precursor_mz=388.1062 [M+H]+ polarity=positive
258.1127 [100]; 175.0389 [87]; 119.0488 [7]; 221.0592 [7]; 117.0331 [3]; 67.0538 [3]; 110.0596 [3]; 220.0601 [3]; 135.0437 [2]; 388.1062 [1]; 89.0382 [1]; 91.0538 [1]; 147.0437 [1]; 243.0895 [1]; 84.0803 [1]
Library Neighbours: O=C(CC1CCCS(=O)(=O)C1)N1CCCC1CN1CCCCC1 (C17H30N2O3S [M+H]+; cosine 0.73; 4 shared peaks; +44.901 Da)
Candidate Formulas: C19H18ClN3O4 (+0.9 ppm), C12H24Cl2N5O3P (-1.2 ppm), C13H22FNO9S (-2.6 ppm), C17H22FNO4S2 (+3.9 ppm), C13H27ClN3O2PS2 (+4.8 ppm); 71 CHNOPSFCl formulas within 5 ppm
Formula: C19H18ClN3O4
Smiles: COc1cccc2cc(C(=O)N3CCCC(Oc4ncc(Cl)cn4)C3)oc12
Instrument: Orbitrap ID-X
Collision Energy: merged NCE 15/20/60
